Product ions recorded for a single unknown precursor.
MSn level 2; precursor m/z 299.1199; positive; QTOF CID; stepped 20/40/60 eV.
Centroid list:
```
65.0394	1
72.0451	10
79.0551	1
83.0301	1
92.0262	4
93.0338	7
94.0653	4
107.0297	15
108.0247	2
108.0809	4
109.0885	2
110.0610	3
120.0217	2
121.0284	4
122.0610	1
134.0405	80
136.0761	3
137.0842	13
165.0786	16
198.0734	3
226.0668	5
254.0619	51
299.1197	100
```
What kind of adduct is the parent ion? [M+H]+. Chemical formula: C17H15FN2O2. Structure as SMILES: c1cc(C(=O)N(C)C)ccc1OCc1ccc(F)cc1C#N.
